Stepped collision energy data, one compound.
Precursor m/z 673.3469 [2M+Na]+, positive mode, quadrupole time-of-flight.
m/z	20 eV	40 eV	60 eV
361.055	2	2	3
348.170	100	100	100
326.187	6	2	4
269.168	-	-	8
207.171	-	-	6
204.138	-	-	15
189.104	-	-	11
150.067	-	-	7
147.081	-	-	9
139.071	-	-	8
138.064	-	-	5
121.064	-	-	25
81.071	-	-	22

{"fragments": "204.138 C13H18NO+; 189.104 C11H13N2O+; 121.064 C8H9O+; 81.071 C6H9+", "formula": "C19H23N3O2", "smiles": "COc1ccc(C2CCCCCN2C(=O)c2ccnc(C)n2)cc1", "name": "2-(4-methoxyphenyl)-1-(2-methylpyrimidine-4-carbonyl)azepane"}
